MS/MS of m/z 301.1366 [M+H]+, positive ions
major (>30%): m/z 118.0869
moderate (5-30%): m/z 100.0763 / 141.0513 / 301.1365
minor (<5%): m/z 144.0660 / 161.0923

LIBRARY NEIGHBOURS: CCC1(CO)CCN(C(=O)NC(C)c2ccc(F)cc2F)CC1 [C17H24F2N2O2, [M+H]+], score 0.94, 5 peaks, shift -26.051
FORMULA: C14H18F2N2O3
FRAGMENTS: 161.0923 C6H13N2O3+, 144.0660 C6H10NO3+, 141.0513 C8H7F2+, 118.0869 C5H12NO2+, 100.0763 C5H10NO+
SMILES: c1(F)ccc(C(C)NC(=O)N2CCOC(CO)C2)cc1F
NAME: N-[1-(3,4-difluorophenyl)ethyl]-2-(hydroxymethyl)morpholine-4-carboxamide
INSTRUMENT: Bruker timsTOF Pro 2
COLLISION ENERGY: 20 eV
CCS: 167.5
